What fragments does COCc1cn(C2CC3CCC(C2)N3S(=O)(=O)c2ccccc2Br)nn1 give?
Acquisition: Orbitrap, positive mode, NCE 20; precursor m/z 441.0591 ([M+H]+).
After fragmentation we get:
- > 30 %: 328.000 [C13H15BrNO2S+], 381.026
- 5–30 %: 93.069 [C7H9+], 137.107, 150.115, 178.110 [C10H14N2O+], 247.937 [C7H7BrNO2S+], 353.031, 441.058 [C17H22BrN4O3S+]
- ≤ 5 %: 70.065 [C4H8N+], 149.107, 177.102 [C10H13N2O+], 218.912
